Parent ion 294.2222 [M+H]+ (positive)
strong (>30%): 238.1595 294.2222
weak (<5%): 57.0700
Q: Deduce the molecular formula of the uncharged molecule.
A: C21H27N
Q: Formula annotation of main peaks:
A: 238.1595 C17H20N+
Q: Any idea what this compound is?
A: Budipine
Q: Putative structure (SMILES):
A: CC(C)(C)N1CCC(c2ccccc2)(c2ccccc2)CC1
Q: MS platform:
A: Orbitrap ID-X
Q: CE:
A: 20% (normalized)
